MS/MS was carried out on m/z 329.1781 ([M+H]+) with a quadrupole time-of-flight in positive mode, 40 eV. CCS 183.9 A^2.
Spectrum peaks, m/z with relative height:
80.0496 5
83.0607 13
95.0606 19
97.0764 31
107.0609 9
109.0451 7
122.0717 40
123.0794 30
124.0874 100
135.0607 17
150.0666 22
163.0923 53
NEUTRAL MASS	328.1699
PRECURSOR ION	C18H22FN4O+
FRAGMENTS	163.0923 C11H12F+; 150.0666 C7H8N3O+; 124.0874 C6H10N3+; 122.0717 C6H8N3+; 97.0764 C5H9N2+
DIAGNOSTIC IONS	109.0451 = fluorobenzyl
FORMULA	C18H21FN4O
SMILES	Cc1nccc(CNC(=O)NC2c3cccc(F)c3CCC2C)n1
NAME	3-(5-fluoro-2-methyl-1,2,3,4-tetrahydronaphthalen-1-yl)-1-[(2-methylpyrimidin-4-yl)methyl]urea
